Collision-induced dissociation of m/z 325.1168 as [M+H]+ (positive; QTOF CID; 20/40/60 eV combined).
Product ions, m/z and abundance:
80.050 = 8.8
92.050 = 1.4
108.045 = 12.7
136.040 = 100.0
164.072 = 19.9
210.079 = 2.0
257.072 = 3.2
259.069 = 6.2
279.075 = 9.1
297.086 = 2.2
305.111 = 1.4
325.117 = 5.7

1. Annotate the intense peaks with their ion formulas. 279.075 C14H10F3N2O+; 257.072 C14H10FN2O2+; 164.072 C9H10NO2+; 136.040 C7H6NO2+; 80.050 C5H6N+
2. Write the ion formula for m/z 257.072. C14H10FN2O2+
3. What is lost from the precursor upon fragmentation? C2H6O (ethanol) to 279.075
4. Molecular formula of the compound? C16H15F3N2O2
5. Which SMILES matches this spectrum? CCOc1nc(C)ccc1C(=O)Nc1ccccc1C(F)(F)F
